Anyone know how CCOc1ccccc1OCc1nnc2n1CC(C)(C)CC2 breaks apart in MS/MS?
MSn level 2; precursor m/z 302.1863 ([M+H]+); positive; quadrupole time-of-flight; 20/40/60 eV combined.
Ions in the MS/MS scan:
tall (over 30%): 150.104, 165.127, 302.187 | medium (5 to 30%): 97.064, 136.088, 164.119 | short (up to 5%): 96.059, 110.072, 122.072, 137.095, 258.125
CCS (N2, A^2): 172.6
